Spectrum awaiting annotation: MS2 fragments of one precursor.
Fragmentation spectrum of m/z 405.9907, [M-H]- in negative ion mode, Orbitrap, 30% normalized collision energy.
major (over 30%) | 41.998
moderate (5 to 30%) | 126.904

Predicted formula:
C12H14IN3O5
Can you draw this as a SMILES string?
CCOC(=O)C(N1CCCC1=O)n1cc(I)c(=O)[nH]c1=O
